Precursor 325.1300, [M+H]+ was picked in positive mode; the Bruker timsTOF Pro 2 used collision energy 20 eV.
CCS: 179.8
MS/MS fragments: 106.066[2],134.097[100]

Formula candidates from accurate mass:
C10H22ClN6O2P (-1.0 ppm), C17H16N4O3 (+1.5 ppm), C11H21ClN4O5 (+8.3 ppm), C15H26Cl2O3 (-9.8 ppm); 51 CHNOPSFCl formulas within 10 ppm
What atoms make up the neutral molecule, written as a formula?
C17H16N4O3
functional_groups:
aniline nitrogen, nitro, benzene ring
Best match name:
N-ethyl-N-{[3-(3-nitrophenyl)-1,2,4-oxadiazol-5-yl]methyl}aniline
Report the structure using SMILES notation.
CCN(Cc1nc(-c2cccc([N+](=O)[O-])c2)no1)c1ccccc1
